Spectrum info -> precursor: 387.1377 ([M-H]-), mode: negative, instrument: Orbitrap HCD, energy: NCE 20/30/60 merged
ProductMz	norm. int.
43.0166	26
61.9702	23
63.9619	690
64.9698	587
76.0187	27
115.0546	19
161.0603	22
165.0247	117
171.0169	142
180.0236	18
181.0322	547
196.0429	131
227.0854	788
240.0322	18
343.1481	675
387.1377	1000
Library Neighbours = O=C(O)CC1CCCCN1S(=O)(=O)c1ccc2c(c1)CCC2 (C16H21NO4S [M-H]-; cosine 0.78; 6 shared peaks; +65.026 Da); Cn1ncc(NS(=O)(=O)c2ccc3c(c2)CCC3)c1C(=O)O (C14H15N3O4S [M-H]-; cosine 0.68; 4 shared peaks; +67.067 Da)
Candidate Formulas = C20H24N2O4S (-1.8 ppm), C12H23ClF2N6O4 (+3.2 ppm), C24H16N6 (+3.4 ppm), C14H29ClN2O6S (+3.8 ppm), C12H22F6N2O5 (+4.3 ppm); 65 CHNOPSFCl formulas within 5 ppm
Formula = C20H24N2O4S
Precursor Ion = C20H23N2O4S-
Fragments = 343.1481 C19H23N2O2S-, 227.0854 C10H15N2O2S-, 196.0429 C9H10NO2S-, 181.0322 C9H9O2S-, 165.0247 C8H7NOS-, 64.9698 HO2S-, 63.9619 O2S-
Neutral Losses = CO2 (carbon dioxide) to 343.1481
Groups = carboxylic acid, tertiary amine, sulfonamide, benzene ring
Smiles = CN(C)C(CNS(=O)(=O)c1cc(C(=O)O)cc2c1CCC2)c1ccccc1
